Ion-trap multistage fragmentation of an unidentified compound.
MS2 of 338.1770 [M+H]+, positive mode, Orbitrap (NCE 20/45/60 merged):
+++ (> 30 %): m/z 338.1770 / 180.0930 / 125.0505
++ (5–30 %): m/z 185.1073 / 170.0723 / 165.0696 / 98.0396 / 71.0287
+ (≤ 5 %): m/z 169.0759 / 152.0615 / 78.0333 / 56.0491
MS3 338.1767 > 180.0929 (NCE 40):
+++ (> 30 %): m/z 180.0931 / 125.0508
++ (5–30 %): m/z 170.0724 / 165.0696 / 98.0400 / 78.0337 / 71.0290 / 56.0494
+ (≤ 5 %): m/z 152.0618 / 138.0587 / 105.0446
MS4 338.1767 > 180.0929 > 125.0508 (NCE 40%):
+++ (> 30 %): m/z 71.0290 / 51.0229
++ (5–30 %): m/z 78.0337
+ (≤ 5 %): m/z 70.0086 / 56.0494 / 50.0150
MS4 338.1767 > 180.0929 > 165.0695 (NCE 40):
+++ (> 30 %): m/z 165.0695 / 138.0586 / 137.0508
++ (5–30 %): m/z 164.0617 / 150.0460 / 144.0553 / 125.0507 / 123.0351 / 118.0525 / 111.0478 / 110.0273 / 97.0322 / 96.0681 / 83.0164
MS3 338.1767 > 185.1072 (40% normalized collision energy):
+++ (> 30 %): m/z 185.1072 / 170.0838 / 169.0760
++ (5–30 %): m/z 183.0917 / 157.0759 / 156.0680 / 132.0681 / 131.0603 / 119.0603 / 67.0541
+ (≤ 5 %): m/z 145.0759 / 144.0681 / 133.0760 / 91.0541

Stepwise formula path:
C19H21FN5+ -(C10H10N2)-> C9H11FN3+ -(C3H5N)-> C6H6FN2+
C19H21FN5+ -(C10H10N2)-> C9H11FN3+ -(CH3)-> C8H8FN3+
C19H21FN5+ -(C7H8FN3)-> C12H13N2+
Formula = C19H20FN5
Smiles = CCc1ncnc(N2CC(n3c(C4CC4)nc4ccccc43)C2)c1F
